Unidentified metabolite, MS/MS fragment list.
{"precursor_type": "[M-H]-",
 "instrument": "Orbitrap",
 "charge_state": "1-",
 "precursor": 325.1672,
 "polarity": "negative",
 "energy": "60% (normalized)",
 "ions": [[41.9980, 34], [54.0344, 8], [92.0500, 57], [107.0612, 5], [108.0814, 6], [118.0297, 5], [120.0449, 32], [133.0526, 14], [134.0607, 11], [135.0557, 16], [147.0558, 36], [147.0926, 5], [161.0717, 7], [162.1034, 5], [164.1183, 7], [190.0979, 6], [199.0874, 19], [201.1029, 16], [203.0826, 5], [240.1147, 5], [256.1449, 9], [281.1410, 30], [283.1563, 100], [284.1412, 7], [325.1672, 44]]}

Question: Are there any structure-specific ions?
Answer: 41.9980 = cyanate
Question: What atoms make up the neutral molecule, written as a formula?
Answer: C18H22N4O2
Question: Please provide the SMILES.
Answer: CC(=O)Nc1ccc(C(=O)N2CCCC(c3cnn(C)c3)C2)cc1
